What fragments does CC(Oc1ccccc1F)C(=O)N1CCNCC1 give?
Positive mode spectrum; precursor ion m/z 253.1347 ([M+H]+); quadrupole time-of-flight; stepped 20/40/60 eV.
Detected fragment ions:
 Peak m/z abundance
-------------------
 253.1352     100.0
 142.1109      37.3
 139.0565      95.3
 113.1082      74.8
 109.0454      38.4
  95.0299      40.0
  91.0551      36.7
  85.0764      74.7
CCS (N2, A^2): 153.0
